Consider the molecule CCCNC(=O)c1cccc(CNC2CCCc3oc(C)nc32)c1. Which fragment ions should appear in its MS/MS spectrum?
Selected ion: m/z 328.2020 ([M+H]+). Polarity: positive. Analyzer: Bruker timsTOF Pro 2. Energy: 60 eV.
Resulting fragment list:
[136.0764,100][C8H10NO+] [95.0498,39][C6H7O+] [94.0662,23][C6H8N+] [91.0552,14][C7H7+] [119.0501,14][C8H7O+] [108.0813,11][C7H10N+] [67.0550,5][C5H7+] [134.0603,4][C8H8NO+] [77.0395,4][C6H5+]
Collision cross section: 179.4
